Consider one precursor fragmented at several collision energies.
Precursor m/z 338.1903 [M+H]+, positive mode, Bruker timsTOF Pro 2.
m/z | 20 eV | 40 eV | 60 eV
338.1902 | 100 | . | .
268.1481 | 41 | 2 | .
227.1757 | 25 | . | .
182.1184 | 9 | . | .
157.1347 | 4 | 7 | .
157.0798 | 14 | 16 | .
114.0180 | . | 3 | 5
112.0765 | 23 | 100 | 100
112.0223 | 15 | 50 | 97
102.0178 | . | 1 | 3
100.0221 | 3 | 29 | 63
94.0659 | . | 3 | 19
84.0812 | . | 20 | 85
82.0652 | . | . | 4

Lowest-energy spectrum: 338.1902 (C17H28N3O2S+) on top. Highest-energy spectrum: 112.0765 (C6H10NO+) on top.
Annotate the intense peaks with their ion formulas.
268.1481 C13H22N3OS+; 227.1757 C12H23N2O2+; 157.0798 C7H13N2S+; 112.0765 C6H10NO+; 112.0223 C5H6NS+; 100.0221 C4H6NS+; 94.0659 C6H8N+; 84.0812 C5H10N+
Which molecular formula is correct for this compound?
C17H27N3O2S
Which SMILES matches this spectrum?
CCN(CCc1nccs1)C(=O)C1CCN(C(=O)C(C)C)CC1
Compound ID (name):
N-ethyl-1-(2-methylpropanoyl)-N-[2-(1,3-thiazol-2-yl)ethyl]piperidine-4-carboxamide
